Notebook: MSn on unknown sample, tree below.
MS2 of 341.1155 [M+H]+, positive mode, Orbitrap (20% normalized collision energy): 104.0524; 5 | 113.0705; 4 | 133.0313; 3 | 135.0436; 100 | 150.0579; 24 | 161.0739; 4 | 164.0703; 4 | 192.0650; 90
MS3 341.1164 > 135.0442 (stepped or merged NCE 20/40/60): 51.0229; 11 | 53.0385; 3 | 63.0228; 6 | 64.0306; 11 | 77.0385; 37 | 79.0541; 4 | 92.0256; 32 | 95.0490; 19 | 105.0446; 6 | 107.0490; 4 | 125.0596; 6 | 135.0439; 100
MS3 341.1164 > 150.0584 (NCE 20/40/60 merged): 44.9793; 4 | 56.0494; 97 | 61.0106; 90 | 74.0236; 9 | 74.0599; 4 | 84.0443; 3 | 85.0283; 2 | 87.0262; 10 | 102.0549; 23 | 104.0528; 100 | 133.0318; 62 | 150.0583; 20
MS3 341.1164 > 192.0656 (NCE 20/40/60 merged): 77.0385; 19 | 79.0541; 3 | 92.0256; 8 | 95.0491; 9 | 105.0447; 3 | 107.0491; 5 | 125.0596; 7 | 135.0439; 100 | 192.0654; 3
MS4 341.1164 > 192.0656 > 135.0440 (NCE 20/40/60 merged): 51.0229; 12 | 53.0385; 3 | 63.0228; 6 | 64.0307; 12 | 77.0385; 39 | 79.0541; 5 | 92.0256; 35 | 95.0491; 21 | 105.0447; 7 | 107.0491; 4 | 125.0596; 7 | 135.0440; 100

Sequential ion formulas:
C15H21N2O5S+ -(C7H14N2O3S)-> C8H7O2+
C15H21N2O5S+ -(C10H9NO3)-> C5H12NO2S+
C15H21N2O5S+ -(C5H11NO2S)-> C10H10NO3+ -(C2H3NO)-> C8H7O2+
1. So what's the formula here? C15H20N2O5S
2. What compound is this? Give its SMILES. COc1ccc(C(=O)NCC(=O)NC(CCSC)C(=O)O)cc1
